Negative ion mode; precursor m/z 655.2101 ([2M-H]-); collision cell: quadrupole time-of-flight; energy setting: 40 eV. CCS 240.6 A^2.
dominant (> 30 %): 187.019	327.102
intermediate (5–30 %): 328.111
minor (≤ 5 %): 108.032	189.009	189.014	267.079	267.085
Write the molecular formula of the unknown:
C14H20N2O5S
Fragment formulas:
187.019 C6H7N2O3S-
Which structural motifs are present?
carboxylic acid, methoxy, sulfonamide, pyridine
Best-matching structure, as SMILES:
c1(S(=O)(=O)NC2(CC(=O)O)CCCCC2)cncc(OC)c1
Name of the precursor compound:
2-[1-(5-methoxypyridine-3-sulfonamido)cyclohexyl]acetic acid
